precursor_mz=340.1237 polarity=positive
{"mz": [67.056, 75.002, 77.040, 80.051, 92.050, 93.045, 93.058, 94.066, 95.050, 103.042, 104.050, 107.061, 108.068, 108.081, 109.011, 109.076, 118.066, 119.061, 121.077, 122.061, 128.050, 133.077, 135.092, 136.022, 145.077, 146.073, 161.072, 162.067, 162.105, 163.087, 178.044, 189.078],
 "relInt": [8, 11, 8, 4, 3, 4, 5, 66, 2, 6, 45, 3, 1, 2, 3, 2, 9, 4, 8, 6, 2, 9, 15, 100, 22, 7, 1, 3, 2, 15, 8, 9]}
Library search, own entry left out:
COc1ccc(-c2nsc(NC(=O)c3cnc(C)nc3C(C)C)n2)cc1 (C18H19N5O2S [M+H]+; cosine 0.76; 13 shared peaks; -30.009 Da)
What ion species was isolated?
[M+H]+
Candidate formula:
C17H17N5OS
What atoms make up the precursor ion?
C17H18N5OS+
Signature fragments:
77.040 = phenyl
Count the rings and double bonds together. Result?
12
Structure, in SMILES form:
Cc1ncc(C(=O)Nc2nc(-c3ccccc3)ns2)c(C(C)C)n1
Instrument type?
Bruker timsTOF Pro 2
CE:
60 eV
Collision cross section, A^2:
188.3
